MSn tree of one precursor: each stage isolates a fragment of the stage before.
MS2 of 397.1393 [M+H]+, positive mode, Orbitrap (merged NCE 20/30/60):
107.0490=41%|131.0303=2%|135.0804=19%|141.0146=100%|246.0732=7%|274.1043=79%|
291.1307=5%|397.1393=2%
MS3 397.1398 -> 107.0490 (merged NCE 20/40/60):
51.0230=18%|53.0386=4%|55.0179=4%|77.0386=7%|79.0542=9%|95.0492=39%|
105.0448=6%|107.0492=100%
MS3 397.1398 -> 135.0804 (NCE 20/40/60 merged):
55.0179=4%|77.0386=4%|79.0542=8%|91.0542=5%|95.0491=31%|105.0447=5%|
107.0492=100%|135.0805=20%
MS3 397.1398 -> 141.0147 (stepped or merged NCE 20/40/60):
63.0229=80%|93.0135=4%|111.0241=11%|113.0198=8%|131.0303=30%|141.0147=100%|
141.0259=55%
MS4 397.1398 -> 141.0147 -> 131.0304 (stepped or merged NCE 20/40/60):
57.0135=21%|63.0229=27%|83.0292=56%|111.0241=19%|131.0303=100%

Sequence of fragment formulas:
C19H23F2N2O3S+ -(C12H20N2O2S)-> C7H3F2O+
formula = C19H22F2N2O3S
smiles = CC(CNS(=O)(=O)C(C)C)c1ccc(NC(=O)c2cc(F)cc(F)c2)cc1
